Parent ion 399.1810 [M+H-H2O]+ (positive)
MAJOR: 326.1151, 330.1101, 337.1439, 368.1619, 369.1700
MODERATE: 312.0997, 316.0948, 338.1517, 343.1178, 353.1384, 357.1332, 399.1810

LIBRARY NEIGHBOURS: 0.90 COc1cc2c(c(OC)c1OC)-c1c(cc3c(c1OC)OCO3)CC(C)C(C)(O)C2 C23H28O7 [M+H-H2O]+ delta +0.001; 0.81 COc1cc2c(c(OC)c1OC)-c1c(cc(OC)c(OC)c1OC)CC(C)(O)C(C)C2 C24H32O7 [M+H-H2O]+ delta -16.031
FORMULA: C23H28O7
FRAGMENTS: 368.1619 C22H24O5+; 337.1439 C21H21O4+; 330.1101 C18H18O6+
RDBE: 10
NP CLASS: Shikimates and Phenylpropanoids > Lignans
SMILES: c12c(cc3c(c1OC)OCO3)CC(C)C(C)C(O)c1cc(OC)c(OC)c(OC)c1-2
NAME: Gomisin O
REPORTED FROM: Schisandra chinensis, Schisandra sphenanthera, Schisandra neglecta, Schisandra wilsoniana and others
INSTRUMENT: Orbitrap ID-X
COLLISION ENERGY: NCE 30
